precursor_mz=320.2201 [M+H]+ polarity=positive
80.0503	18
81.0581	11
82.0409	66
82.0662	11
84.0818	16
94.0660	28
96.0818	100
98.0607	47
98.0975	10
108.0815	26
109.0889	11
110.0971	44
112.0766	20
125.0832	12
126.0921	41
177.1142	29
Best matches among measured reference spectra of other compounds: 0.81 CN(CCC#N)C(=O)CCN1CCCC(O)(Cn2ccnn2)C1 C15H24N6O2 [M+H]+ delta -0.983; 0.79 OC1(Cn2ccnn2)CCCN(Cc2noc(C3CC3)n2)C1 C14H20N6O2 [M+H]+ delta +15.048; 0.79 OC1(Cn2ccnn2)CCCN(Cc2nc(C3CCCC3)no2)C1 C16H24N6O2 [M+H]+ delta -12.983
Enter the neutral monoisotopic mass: 319.2121
Candidate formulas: C12H26FN7O2 (-1.2 ppm), C15H25N7O (+2.4 ppm), C15H33N3S2 (+3.9 ppm), C20H27F2N (+5.2 ppm), C19H29NO3 (-6.0 ppm); 14 CHNOPSFCl formulas within 10 ppm
Which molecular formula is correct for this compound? C15H25N7O
Determine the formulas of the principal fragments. 177.1142 C9H13N4+; 126.0921 C7H12NO+; 110.0971 C7H12N+; 108.0815 C7H10N+; 98.0607 C5H8NO+; 96.0818 C6H10N+; 94.0660 C6H8N+; 82.0409 C3H4N3+
Loss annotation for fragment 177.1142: C6H13N3O
Structure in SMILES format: CC(C)(C)n1ncnc1CN1CCCC(O)(Cn2ccnn2)C1
MS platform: Bruker timsTOF Pro 2
Which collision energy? 60 eV
CCS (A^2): 172.2
